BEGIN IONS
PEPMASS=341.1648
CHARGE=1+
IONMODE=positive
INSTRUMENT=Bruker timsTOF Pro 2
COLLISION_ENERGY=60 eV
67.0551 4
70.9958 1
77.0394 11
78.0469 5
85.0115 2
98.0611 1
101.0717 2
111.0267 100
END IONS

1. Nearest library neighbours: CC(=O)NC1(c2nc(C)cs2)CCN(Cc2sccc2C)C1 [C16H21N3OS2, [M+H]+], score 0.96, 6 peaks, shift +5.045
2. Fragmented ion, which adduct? [M+H]+
3. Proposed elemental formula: C15H24N4O3S
4. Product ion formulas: 111.0267 C6H7S+, 67.0551 C5H7+
5. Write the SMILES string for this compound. Cc1ccsc1CNC(=O)N1CCOC(CN(C)CC(N)=O)C1
